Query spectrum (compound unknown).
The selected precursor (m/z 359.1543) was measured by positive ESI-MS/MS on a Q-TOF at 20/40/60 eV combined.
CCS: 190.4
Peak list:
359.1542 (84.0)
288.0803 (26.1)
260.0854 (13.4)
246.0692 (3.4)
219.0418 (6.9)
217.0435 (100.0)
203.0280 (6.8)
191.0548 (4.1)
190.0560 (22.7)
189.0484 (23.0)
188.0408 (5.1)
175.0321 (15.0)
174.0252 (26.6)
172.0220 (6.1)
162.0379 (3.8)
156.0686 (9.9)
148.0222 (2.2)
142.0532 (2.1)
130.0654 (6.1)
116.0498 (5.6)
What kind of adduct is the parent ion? [M+H]+
Any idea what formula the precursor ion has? C18H23N4O2S+
Base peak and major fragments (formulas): 288.0803 C14H14N3O2S+; 217.0435 C11H9N2OS+; 174.0252 C9H6N2S+
Give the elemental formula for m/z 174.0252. C9H6N2S+
Q: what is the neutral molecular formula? C18H22N4O2S
Q: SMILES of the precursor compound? CSc1nccn1-c1cccc(C(=O)N(C)CC(=O)N2CCCC2)c1
